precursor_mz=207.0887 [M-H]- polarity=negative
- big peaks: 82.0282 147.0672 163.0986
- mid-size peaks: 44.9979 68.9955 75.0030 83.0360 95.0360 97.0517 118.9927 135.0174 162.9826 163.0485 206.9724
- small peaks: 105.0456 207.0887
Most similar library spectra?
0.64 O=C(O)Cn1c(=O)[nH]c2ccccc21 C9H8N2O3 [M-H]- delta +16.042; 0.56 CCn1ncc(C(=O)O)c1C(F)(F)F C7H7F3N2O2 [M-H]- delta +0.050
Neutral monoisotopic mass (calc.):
208.0960
Predicted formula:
C9H12N4O2
Label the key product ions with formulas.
163.0986 C8H11N4-, 147.0672 C7H7N4-, 82.0282 C2H2N4-
What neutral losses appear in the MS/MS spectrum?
CO2 (carbon dioxide) to 163.0986
Name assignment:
4,5,7-trimethyl-4H,7H-[1,2,4]triazolo[1,5-a]pyrimidine-6-carboxylic acid
Resolved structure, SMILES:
CC1=C(C(=O)O)C(C)n2ncnc2N1C
MS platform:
Orbitrap ID-X, MSn scans merged into one pseudo-MS2
Collision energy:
stepped or merged NCE 20/30/40/60
